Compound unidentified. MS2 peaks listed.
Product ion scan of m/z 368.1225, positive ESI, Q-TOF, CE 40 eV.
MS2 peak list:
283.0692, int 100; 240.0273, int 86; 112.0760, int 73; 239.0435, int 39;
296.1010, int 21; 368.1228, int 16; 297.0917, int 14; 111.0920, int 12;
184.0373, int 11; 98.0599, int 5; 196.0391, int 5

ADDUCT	[M+H]+
FORMULA	C17H16F3N3O3
SMILES	c1cc2cc(C(=O)N3CCC(=O)N(C)CC3)c(=O)[nH]c2cc1C(F)(F)F
